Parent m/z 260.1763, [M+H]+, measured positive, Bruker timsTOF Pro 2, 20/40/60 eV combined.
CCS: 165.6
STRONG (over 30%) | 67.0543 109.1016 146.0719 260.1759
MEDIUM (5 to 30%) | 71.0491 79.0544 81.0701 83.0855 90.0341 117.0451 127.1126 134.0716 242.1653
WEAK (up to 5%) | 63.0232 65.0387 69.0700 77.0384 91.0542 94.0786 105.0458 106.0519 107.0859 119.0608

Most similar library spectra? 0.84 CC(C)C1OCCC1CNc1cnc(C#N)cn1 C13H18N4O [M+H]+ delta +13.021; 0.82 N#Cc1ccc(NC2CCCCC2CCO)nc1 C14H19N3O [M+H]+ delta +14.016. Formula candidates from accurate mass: C15H21N3O (+2.2 ppm), C12H22FN3O2 (-2.2 ppm), C14H26ClNO (-4.9 ppm), C10H21F4N3 (+7.2 ppm), C8H18FN9 (+8.1 ppm); 6 CHNOPSFCl formulas within 10 ppm. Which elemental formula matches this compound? C15H21N3O. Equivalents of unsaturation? 7. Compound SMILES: Cc1nc(NCC2CCOC(C)(C)C2)ccc1C#N.
